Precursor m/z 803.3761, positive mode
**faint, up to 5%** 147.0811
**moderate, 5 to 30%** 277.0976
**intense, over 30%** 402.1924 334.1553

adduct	[2M+H]+
neutral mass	401.1852
formula	C23H23N5O2
fragments	402.1924 C23H24N5O2+; 334.1553 C20H20N3O2+; 277.0976 C17H13N2O2+
groups	amide; methoxy; benzene ring; imidazole; pyrazole
smiles	COc1ccc(-c2nn(-c3ccccc3)cc2C(=O)NCCCn2ccnc2)cc1
instrument	Bruker timsTOF Pro 2
collision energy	20/40/60 eV combined
ccs	280.7
